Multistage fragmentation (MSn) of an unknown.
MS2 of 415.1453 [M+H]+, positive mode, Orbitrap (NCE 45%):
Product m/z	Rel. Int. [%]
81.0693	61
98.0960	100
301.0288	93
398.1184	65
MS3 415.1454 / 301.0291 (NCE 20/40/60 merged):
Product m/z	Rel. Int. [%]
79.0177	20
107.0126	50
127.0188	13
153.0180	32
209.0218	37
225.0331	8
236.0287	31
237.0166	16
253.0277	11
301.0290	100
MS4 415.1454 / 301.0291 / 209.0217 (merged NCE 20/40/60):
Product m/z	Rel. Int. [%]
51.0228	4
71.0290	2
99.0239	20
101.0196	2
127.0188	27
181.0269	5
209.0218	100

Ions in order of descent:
C17H21F6N2O3+, minus C6H14N2 gives C11H7F6O3+
- Molecular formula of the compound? C17H20F6N2O3
- Which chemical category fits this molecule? Benzene and substituted derivatives / Benzoic acids and derivatives
- Compound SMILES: O=C(NCC1CCCCN1)c1cc(OCC(F)(F)F)ccc1OCC(F)(F)F
- Compound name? flecainide
